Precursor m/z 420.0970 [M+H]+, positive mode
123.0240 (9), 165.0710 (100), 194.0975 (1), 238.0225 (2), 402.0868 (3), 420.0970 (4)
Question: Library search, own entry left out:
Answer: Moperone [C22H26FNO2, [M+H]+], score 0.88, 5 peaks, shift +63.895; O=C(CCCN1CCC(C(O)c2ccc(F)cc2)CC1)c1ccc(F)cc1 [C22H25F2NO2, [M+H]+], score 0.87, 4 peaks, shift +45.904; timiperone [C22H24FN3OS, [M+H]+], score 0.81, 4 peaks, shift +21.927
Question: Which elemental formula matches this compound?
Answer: C21H23BrFNO2
Question: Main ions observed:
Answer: 402.0868 C21H22BrFNO+, 165.0710 C10H10FO+, 123.0240 C7H4FO+
Question: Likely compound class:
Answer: Organooxygen compounds / Carbonyl compounds
Question: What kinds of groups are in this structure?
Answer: ketone, alcohol, tertiary amine, benzene ring, piperidine, aryl fluoride, aryl bromide
Question: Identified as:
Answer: bromperidol
Question: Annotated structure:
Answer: O=C(CCCN1CCC(O)(c2ccc(Br)cc2)CC1)c1ccc(F)cc1
Question: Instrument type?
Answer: Orbitrap ID-X
Question: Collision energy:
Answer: 30% (normalized)
